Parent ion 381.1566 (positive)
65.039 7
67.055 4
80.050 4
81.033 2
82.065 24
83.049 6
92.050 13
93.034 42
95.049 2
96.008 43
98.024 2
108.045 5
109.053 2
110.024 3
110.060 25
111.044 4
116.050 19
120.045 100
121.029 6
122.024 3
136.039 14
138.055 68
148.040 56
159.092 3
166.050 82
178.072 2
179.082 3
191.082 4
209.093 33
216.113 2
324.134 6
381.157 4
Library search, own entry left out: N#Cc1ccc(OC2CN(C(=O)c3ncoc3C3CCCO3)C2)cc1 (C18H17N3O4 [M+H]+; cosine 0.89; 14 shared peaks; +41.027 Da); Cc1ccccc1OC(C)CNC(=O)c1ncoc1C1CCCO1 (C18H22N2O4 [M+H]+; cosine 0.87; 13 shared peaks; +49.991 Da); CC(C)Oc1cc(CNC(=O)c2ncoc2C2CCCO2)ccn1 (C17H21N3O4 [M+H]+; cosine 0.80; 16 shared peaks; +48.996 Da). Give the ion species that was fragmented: [M+H]+. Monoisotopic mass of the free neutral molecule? 380.1485. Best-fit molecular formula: C20H20N4O4. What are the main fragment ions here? 166.050 C8H8NO3+, 138.055 C7H8NO2+, 120.045 C7H6NO+. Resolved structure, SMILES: c1(C#N)ccc(CN2CCN(C(=O)c3ncoc3C3CCCO3)CC2=O)cc1. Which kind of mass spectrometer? Bruker timsTOF Pro 2. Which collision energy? 40 eV. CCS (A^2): 191.3.
